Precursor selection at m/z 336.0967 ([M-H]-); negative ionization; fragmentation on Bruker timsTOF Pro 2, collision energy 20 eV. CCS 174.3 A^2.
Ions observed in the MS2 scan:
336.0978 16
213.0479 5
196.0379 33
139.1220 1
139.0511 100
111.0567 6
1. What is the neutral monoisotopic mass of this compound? 337.1038
2. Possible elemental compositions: C16H14F3N3O2 (+0.5 ppm), C10H16FN5O7 (+1.8 ppm), C9H11F4N9O (+5.1 ppm), C14H13F6N3 (+7.7 ppm); 72 CHNOPSFCl formulas within 10 ppm
3. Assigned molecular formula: C16H14F3N3O2
4. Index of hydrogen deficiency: 10
5. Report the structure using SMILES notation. O=C(CNC(=O)c1cnc2ccccc2c1C(F)(F)F)NC1CC1
